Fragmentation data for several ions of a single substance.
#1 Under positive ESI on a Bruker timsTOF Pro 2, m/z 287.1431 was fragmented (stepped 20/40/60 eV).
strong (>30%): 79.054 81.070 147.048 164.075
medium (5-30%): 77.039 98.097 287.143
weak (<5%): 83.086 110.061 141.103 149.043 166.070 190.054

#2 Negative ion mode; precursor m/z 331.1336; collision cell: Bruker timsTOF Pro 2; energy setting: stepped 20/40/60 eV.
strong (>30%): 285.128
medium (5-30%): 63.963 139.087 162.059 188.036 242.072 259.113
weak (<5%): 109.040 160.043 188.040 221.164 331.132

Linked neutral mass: 286.1358 from 287.1431 as [M+H]+, 286.1354 from 331.1336 as [M+HCOO]-
1. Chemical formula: C13H22N2O3S
2. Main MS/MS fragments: from the [M+HCOO]- precursor, 285.128 C13H21N2O3S-, 259.113 C11H19N2O3S-, 242.072 C10H14N2O3S-, 139.087 C7H11N2O-, 63.963 O2S-
3. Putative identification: 1-[(1,1-dioxo-1lambda6-thian-4-yl)methyl]-3-(4-methylpent-1-yn-3-yl)urea
4. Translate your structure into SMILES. O=S1(=O)CCC(CNC(=O)NC(C#C)C(C)C)CC1
